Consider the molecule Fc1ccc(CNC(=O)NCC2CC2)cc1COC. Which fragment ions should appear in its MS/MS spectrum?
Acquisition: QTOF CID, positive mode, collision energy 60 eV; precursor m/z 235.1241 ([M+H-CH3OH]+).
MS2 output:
109.045 100
91.055 94
117.058 54
137.064 29
96.037 24
118.066 23
101.039 23
83.030 14
77.039 12
136.056 12
122.054 12
121.046 11
75.024 10
103.056 10
89.039 8
90.047 8
